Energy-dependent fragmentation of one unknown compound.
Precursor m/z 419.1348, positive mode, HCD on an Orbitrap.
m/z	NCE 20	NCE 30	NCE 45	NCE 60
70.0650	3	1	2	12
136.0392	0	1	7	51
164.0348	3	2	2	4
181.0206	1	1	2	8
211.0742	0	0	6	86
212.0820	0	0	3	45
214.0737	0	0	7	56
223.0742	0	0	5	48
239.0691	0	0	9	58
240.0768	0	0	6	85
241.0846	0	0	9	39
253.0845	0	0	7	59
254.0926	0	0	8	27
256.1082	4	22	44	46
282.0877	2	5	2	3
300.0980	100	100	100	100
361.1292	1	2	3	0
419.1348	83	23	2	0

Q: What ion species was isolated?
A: [M+H]+
Q: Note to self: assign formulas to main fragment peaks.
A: 256.1082 C14H14N3O2+, 254.0926 C14H12N3O2+, 240.0768 C13H10N3O2+, 212.0820 C12H10N3O+, 136.0392 C7H6NO2+
Q: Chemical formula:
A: C22H18N4O5
Q: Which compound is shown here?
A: N-(2H-1,3-BENZODIOXOL-5-YL)-7-(3,4-DIMETHOXYPHENYL)PYRAZOLO[1,5-A]PYRIMIDINE-2-CARBOXAMIDE
Q: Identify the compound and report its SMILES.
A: COc1ccc(-c2ccnc3cc(C(=O)Nc4ccc5c(c4)OCO5)nn23)cc1OC
